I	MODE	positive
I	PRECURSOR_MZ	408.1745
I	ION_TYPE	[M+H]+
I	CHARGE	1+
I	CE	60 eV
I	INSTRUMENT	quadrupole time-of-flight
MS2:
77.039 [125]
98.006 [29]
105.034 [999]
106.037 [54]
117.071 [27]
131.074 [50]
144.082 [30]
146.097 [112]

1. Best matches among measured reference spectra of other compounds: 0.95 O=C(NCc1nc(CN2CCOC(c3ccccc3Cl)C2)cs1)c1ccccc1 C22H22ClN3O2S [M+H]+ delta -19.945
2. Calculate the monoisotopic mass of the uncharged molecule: 407.1667
3. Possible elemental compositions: C23H25N3O2S (+1.2 ppm), C13H31Cl2N5O5 (-7.4 ppm), C19H26F4NO2P (+8.6 ppm); 130 CHNOPSFCl formulas within 10 ppm
4. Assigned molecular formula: C23H25N3O2S
5. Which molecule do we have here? N-[(4-{[2-(2-methylphenyl)morpholin-4-yl]methyl}-1,3-thiazol-2-yl)methyl]benzamide
6. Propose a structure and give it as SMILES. Cc1ccccc1C1CN(Cc2csc(CNC(=O)c3ccccc3)n2)CCO1
